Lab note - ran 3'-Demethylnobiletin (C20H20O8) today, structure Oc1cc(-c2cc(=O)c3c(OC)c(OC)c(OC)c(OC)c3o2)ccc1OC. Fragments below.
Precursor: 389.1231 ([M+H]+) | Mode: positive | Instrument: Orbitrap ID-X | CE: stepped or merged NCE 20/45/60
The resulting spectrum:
  peak_mz    height
===================
  389.123       999
  359.076       859
  344.053       119
  211.024        98
  316.058        98
  183.029        96
  313.071        83
  287.055        79
  374.099        78
  341.065        64
  331.081        45
  298.047        41
  151.039        32
  301.034        32
  229.034        29
  315.050        29
  299.055        27
  244.037        25
  285.076        20
